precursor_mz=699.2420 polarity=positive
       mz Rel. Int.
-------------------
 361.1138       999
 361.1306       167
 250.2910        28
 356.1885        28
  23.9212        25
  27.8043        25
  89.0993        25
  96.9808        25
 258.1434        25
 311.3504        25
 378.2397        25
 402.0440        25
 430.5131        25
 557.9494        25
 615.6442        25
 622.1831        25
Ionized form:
[2M+Na]+
Proposed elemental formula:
C14H19ClN6O2
Precursor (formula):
C28H38Cl2N12NaO4+
Structure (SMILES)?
O=C(c1nn(C)cc1Cl)N1CC(OC)CC1Cn1ccc(N)n1
Instrument:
Bruker timsTOF Pro 2
CE:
20 eV
Collision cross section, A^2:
254.7
